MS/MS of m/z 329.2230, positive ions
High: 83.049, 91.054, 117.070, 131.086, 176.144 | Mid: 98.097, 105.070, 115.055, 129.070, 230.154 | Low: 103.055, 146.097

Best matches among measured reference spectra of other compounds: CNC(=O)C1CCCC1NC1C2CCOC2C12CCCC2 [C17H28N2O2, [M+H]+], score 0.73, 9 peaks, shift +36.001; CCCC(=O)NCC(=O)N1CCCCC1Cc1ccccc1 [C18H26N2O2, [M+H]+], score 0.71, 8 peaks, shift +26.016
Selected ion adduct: [M+H]+
Based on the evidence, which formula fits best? C20H28N2O2
Q: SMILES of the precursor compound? CC1CC1C(=O)NCCC(=O)N1CCCC(c2ccccc2)CC1
Instrument: Bruker timsTOF Pro 2
Energy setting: 60 eV
Collision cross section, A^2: 187.2
